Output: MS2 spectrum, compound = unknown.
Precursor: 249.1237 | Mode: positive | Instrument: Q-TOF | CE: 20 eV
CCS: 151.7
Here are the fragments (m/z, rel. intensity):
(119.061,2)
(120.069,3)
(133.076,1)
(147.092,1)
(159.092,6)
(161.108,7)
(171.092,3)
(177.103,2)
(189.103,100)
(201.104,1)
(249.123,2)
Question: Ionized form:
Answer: [M+H]+
Question: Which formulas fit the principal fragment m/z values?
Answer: 189.103 C11H13N2O+, 171.092 C11H11N2+, 161.108 C10H13N2+, 159.092 C10H11N2+
Question: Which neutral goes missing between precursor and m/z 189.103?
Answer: C2H4O2
Question: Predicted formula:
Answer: C13H16N2O3
Question: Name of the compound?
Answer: 2-methoxy-N-[2-(2-oxopyrrolidin-1-yl)phenyl]acetamide
Question: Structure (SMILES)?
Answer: COCC(=O)Nc1ccccc1N1CCCC1=O
